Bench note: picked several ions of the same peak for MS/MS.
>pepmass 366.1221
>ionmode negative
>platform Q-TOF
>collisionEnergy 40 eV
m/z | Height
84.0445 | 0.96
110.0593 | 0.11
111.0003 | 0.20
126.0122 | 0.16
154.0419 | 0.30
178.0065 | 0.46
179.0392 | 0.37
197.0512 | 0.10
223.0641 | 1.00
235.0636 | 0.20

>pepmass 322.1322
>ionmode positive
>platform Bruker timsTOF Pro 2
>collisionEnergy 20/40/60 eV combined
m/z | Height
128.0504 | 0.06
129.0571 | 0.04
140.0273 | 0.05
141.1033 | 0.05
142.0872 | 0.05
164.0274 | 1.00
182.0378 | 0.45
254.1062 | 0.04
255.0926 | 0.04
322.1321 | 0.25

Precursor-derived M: 321.1239 from 366.1221 as [M+HCOO]-, 321.1249 from 322.1322 as [M+H]+.
FORMULA	C16H20ClN3O2
FRAGMENTS	from the [M+HCOO]- precursor, 223.0641 C11H12ClN2O-; 179.0392 C9H8ClN2-; 178.0065 C9H5ClNO-; 111.0003 C6H4Cl-; 84.0445 C4H6NO-
SMILES	CCNc1ccc(Cl)cc1C(=O)N1CC(NC(=O)C2CC2)C1
